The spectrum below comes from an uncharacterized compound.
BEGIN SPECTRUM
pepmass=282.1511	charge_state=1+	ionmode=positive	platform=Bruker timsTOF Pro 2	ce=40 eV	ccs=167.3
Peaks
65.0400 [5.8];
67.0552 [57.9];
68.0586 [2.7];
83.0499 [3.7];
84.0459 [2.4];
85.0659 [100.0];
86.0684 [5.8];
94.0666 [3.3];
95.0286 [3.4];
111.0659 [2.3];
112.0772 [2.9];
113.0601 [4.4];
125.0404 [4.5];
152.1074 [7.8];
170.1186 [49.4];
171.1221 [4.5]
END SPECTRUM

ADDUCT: [M+H]+
FORMULA: C15H20FNO3
GROUPS: amide; benzene ring; aryl fluoride
NAME: N-[2-(4-fluorophenoxy)propyl]oxane-4-carboxamide
SMILES: CC(CNC(=O)C1CCOCC1)Oc1ccc(F)cc1
